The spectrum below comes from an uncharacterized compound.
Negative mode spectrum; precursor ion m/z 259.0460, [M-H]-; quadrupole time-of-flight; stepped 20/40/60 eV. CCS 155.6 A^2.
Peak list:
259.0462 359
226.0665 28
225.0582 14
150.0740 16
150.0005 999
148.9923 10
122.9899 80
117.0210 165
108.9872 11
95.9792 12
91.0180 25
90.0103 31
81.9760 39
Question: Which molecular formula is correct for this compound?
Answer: C12H9FN4S
Question: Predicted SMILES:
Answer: c1nc(SCc2cccc(F)c2)c2nc[nH]c2n1
